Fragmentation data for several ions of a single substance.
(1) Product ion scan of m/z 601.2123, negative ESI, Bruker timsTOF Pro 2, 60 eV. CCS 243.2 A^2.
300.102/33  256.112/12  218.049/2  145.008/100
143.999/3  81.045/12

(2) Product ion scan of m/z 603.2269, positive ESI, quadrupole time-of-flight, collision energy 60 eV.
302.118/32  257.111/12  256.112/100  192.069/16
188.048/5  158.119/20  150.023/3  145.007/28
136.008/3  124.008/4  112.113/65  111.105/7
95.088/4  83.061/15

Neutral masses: 301.1098 from 601.2123 as [2M-H]-; 301.1098 from 603.2269 as [2M+H]+.
1. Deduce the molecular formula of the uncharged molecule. C12H19N3O4S
2. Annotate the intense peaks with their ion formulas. from the [2M-H]- precursor, 300.102 C12H18N3O4S-, 256.112 C11H18N3O2S-, 145.008 C4H5N2O2S-, 81.045 C4H5N2-
3. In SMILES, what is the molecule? Cc1[nH]ncc1S(=O)(=O)N1CCCCCCC1C(=O)O
